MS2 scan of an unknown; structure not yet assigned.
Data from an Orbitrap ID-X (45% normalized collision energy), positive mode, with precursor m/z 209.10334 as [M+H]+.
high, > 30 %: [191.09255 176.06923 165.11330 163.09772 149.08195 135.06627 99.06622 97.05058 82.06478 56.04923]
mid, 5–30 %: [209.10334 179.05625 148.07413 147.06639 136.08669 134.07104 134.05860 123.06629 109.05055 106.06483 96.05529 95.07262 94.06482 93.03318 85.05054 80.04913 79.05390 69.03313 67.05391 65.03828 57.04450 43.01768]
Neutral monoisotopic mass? 208.0960
Deduce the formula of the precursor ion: C9H13N4O2+
Exercise: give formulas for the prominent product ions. 191.09255 C9H11N4O+, 149.08195 C7H9N4+, 99.06622 C3H7N4+, 97.05058 C3H5N4+, 82.06478 C5H8N+
Determine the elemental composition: C9H12N4O2
Proposed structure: CC1C(C(=O)O)=C(C)N(C)c2ncnn21
Title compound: 4,5,7-trimethyl-4H,7H-[1,2,4]triazolo[1,5-a]pyrimidine-6-carboxylic acid
